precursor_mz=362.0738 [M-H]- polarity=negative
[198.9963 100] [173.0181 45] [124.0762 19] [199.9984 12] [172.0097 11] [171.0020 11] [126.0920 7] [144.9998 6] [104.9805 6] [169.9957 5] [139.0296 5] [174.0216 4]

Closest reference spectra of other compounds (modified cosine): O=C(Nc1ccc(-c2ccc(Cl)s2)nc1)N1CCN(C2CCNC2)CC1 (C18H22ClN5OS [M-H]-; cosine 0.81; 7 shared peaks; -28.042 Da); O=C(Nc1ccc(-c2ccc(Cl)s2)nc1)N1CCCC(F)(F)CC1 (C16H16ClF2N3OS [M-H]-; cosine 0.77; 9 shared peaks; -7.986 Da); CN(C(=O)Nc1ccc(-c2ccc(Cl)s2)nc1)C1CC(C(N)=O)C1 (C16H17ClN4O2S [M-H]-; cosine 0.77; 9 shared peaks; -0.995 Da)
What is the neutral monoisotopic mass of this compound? 363.0808
Candidate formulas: C17H18ClN3O2S (+0.7 ppm), C10H9F4N9O2 (-1.3 ppm), C21H15FNO2P (-3.8 ppm), C14H19ClF5NS (-10.0 ppm); 116 CHNOPSFCl formulas within 10 ppm
Which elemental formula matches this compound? C17H18ClN3O2S
Functional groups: alcohol, urea, pyridine, pyrrolidine, thiophene, aryl chloride
Compound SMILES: O=C(Nc1ccc(-c2ccc(Cl)s2)nc1)N1CCC2CCC(O)C21
Which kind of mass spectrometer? Bruker timsTOF Pro 2
Energy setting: 60 eV
CCS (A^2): 211.9
